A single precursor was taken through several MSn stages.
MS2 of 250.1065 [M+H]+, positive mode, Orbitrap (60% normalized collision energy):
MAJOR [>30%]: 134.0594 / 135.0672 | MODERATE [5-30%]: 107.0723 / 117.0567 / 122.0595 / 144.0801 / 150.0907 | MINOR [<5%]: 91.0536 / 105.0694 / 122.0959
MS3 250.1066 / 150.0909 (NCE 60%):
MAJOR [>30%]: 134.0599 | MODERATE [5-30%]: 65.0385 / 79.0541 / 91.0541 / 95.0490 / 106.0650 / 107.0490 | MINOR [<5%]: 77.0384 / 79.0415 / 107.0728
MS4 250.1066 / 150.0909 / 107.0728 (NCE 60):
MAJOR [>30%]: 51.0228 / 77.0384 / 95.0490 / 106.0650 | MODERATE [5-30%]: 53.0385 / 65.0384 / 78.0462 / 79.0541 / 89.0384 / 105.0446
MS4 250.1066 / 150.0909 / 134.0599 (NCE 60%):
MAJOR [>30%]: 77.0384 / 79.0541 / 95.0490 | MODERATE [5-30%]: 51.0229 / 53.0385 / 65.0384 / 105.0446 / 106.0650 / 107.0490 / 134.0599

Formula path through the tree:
C13H16NO4+, minus C4H4O3 gives C9H12NO+, minus C2H3O gives C7H9N+
C13H16NO4+, minus C4H4O3 gives C9H12NO+, minus CH4 gives C8H8NO+
Formula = C13H15NO4
Smiles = COc1ccc(C)cc1N1CC(C(=O)O)CC1=O
